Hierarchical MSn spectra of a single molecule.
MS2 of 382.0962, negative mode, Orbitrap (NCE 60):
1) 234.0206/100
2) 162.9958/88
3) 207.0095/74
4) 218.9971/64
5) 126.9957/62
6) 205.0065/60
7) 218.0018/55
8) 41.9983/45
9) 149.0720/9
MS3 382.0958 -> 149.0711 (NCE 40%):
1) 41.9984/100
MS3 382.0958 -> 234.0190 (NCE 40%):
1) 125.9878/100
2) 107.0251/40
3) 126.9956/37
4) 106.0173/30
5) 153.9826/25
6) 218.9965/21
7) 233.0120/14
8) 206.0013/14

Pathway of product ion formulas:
C20H17ClN3O3- -(C12H8ClNO2)-> C8H9N2O-
ADDUCT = [M-H]-
FORMULA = C20H18ClN3O3
SMILES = COc1ccc(-c2ccc(C=NNC(=O)CNc3ccccc3)o2)cc1Cl
